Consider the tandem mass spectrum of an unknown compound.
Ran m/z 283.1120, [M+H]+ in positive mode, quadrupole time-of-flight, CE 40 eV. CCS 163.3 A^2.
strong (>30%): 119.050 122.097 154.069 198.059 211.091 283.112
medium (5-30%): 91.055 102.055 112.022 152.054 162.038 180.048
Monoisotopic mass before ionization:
282.1038
Ion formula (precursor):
C13H19N2O3S+
Identify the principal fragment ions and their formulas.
211.091 C10H15N2OS+; 180.048 C9H10NOS+; 162.038 C9H8NS+; 154.069 C8H12NS+; 152.054 C8H10NS+; 112.022 C5H6NS+; 102.055 C4H8NO2+
What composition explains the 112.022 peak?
C5H6NS+
Assign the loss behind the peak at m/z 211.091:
C3H4O2
Assigned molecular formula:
C13H18N2O3S
What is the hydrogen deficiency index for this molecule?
6
Structural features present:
carboxylic acid, amide, thiazole
Structure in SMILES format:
CC(C(=O)O)N(C)C(=O)c1scnc1C1CCCC1
What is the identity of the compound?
2-[1-(4-cyclopentyl-1,3-thiazol-5-yl)-N-methylformamido]propanoic acid
